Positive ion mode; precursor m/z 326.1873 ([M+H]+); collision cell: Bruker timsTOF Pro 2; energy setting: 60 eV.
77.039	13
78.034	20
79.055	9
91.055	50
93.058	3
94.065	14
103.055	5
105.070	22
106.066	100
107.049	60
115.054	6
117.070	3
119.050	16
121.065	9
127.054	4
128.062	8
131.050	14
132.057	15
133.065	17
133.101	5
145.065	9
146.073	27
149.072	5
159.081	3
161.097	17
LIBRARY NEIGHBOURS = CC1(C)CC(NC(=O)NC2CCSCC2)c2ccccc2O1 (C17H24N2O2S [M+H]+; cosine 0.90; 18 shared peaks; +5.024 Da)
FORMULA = C19H23N3O2
RDBE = 10
SMILES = CC1(C)CC(NC(=O)NCCc2ccccn2)c2ccccc2O1
NAME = 3-(2,2-dimethyl-3,4-dihydro-2H-1-benzopyran-4-yl)-1-[2-(pyridin-2-yl)ethyl]urea
